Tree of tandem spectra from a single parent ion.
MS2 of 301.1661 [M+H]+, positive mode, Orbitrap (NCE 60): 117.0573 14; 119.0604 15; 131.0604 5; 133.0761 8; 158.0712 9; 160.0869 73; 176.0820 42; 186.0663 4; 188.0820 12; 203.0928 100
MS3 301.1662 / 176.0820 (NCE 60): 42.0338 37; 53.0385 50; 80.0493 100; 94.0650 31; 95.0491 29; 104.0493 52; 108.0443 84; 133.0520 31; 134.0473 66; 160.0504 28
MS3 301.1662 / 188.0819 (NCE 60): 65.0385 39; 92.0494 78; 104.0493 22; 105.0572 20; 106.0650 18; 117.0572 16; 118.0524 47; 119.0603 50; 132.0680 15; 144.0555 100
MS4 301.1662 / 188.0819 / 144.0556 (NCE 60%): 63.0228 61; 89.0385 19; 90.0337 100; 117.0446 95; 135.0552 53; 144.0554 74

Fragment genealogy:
C16H21N4O2+, minus C6H11NO gives C10H10N3O+, minus C2H4O gives C8H6N3+
Q: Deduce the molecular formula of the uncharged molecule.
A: C16H20N4O2
Q: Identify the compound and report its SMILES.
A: Cn1cc(-c2cncc(C(=O)NC3CCC(O)CC3)c2)cn1
